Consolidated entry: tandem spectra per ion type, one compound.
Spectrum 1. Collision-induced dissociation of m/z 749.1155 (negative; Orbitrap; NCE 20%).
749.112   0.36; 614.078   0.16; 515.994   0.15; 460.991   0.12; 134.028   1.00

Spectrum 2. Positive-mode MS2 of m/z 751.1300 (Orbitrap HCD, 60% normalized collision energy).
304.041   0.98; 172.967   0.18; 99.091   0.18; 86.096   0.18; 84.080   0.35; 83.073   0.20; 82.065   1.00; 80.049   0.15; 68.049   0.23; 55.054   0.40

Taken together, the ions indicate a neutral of 750.1228 from 749.1155 as [M-H]-; 750.1227 from 751.1300 as [M+H]+.
FORMULA	C33H31Cl2F3N6O3S2
FRAGMENTS	from the [M+H]+ precursor, 84.080 C5H10N+; 83.073 C5H9N+; 82.065 C5H8N+; 68.049 C4H6N+; 55.054 C4H7+
SMILES	O=C(NN1CCCCC1)c1nn(-c2ccc(Cl)cc2Cl)c(-c2ccc(C#Cc3ccc(C(F)(F)F)cc3)s2)c1CNS(=O)(=O)N1CCCC1
NAME	CB1-IN-1
